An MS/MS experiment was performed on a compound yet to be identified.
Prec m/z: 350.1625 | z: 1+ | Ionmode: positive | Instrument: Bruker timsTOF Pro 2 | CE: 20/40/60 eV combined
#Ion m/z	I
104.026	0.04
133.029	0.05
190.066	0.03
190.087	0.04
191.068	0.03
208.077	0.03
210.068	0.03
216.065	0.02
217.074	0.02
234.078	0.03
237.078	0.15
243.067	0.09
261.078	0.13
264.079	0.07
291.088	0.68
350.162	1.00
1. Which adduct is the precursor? [M+H]+
2. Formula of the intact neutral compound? C19H19N5O2
3. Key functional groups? amide; benzene ring
4. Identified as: N1-ethyl-N1-methyl-N3-[3-(4H-1,2,4-triazol-4-yl)phenyl]benzene-1,3-dicarboxamide
5. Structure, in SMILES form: N(C)(CC)C(=O)c1cccc(C(=O)Nc2cccc(-n3cnnc3)c2)c1
